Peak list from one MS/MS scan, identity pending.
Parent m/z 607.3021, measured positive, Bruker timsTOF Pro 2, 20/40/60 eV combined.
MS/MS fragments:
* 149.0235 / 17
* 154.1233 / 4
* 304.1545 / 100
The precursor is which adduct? [2M+H]+. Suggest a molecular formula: C17H21NO4. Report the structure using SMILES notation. O=C(O)c1ccc(C(=O)N2CCC(C3CCOCC3)C2)cc1.
